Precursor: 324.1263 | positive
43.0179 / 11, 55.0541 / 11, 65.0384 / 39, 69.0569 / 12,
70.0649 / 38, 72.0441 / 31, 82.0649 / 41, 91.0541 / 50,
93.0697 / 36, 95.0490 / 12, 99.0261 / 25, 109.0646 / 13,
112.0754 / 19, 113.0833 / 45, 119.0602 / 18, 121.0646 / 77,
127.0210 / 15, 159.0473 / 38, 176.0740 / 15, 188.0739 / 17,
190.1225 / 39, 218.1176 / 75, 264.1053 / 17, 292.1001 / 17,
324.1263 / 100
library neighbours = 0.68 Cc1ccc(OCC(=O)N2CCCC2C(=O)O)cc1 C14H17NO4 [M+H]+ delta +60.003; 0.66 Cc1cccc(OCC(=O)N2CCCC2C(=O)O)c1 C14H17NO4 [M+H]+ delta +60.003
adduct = [M+H]+
neutral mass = 323.1191
formula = C16H21NO4S
fragments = 218.1176 C13H16NO2+, 190.1225 C12H16NO+, 159.0473 C7H11O2S+, 121.0646 C8H9O+, 113.0833 C6H11NO+, 91.0541 C7H7+, 82.0649 C5H8N+, 65.0384 C5H5+
smiles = COC(=O)CSC1CCN(C(=O)COc2ccc(C)cc2)C1
instrument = Orbitrap ID-X, MSn scans merged into one pseudo-MS2
collision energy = merged NCE 20/30/40/60
